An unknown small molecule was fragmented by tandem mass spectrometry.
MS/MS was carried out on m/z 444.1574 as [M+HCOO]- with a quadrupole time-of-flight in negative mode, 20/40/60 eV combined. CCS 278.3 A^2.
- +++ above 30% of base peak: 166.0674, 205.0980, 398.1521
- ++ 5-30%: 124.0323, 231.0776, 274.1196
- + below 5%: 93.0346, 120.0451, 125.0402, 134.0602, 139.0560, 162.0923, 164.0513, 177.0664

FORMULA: C21H22FN3O4
SMILES: O=C(CNC(=O)N1CCOc2cc(F)ccc2C1)NC1CCOc2ccccc21
